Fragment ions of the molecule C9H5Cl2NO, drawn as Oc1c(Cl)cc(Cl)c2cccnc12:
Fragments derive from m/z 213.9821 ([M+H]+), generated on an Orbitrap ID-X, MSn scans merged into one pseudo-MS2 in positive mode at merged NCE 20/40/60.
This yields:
- 62.015 <5>
- 63.023 <7>
- 72.984 <12>
- 88.031 <9>
- 89.039 <19>
- 96.984 <4>
- 114.034 <7>
- 115.042 <16>
- 116.049 <9>
- 123.000 <37>
- 144.044 <3>
- 150.011 <67>
- 151.018 <56>
- 164.998 <2>
- 179.013 <71>
- 213.982 <100>
